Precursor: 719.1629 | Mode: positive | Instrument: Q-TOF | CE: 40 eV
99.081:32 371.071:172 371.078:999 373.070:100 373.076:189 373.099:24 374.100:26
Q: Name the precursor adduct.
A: [2M+Na]+
Q: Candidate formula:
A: C17H17ClN2O4
Q: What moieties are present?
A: amide; methoxy; benzene ring; pyridine; aryl chloride
Q: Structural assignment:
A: COc1ccc(CNC(=O)Cc2cc(Cl)c3c(c2)OCCO3)cn1
